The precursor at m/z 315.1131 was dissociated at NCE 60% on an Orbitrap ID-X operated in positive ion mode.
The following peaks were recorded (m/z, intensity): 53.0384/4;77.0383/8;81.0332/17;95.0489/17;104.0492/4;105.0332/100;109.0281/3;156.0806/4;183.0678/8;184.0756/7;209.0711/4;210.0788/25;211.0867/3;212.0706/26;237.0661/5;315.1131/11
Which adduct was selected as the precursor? [M+H]+. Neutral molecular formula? C20H14N2O2. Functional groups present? amide, benzene ring. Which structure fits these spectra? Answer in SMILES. O=C(Nc1ccc2nc(-c3ccccc3)oc2c1)c1ccccc1. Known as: N-(2-phenyl-1,3-benzoxazol-6-yl)benzamide.
